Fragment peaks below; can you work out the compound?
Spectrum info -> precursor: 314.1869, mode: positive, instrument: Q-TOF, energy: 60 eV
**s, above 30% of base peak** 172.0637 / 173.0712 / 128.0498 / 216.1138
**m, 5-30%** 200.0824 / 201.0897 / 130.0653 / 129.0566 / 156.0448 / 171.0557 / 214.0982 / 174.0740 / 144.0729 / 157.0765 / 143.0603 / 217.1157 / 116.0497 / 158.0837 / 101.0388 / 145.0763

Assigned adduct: [M+H]+. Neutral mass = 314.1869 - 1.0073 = 313.1796 Da.
Within 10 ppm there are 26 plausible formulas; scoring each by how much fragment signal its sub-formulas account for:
C9H25FN7O2P +1.6 ppm, 53%
C18H23N3O2 +1.9 ppm, 91%
C8H21F2N9O2 +3.2 ppm, 41%
C13H24ClN7 +4.6 ppm, 61%
C11H20FN9O +6.8 ppm, 46%
Assigned: C18H23N3O2; ppm error +1.9; rings + double bonds 9.
Consistent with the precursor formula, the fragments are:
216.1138 C12H14N3O+, loss of C6H10O
214.0982 C12H12N3O+, loss of C6H12O
200.0824 C11H10N3O+, loss of C7H14O
173.0712 C10H9N2O+, loss of C8H15NO
172.0637 C10H8N2O+, loss of C8H16NO
171.0557 C10H7N2O+, loss of C8H17NO
156.0448 C10H6NO+, loss of C8H18N2O
130.0653 C9H8N+, loss of C9H16N2O2
128.0498 C9H6N+, loss of C9H18N2O2
Cleaved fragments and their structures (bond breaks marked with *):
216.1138 *NC(=O)c1cc(N(C)C)nc2ccccc12
214.0982 *NC(=O)c1cc(N(C)C)nc2ccccc12
173.0712 *NC(=O)c1cc(*)nc2ccccc12
172.0637 *NC(=O)c1cc(*)nc2ccccc12
The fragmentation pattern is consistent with CN(C)c1cc(C(=O)NC2(C)CCOCC2)c2ccccc2n1, formula C18H23N3O2.
